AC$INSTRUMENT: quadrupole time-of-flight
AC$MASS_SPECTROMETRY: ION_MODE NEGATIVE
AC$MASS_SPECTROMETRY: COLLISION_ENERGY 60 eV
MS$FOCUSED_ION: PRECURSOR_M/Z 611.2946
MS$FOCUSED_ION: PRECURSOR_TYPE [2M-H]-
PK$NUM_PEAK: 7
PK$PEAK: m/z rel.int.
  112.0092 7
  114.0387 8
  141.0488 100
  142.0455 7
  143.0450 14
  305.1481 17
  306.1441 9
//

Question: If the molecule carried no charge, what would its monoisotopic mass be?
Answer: 306.1514
Question: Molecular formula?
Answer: C15H22N4OS
Question: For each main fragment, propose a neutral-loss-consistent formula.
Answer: 142.0455 C5H8N3S-, 141.0488 C6H9N2S-, 114.0387 C5H8NS-, 112.0092 C4H4N2S-
Question: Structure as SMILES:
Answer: Cc1sc(NC(=O)NCC2CCC(C#N)CC2)nc1CC
